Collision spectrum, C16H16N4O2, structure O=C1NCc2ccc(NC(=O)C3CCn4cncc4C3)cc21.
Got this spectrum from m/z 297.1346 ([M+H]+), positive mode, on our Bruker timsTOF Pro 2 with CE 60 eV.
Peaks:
dominant (>30%): 77.039, 81.045, 94.065, 121.076
intermediate (5-30%): 89.039, 92.050, 93.057, 104.049, 106.053, 106.066, 119.061, 132.045, 147.055
minor (<5%): 80.050, 95.061, 131.061, 149.072
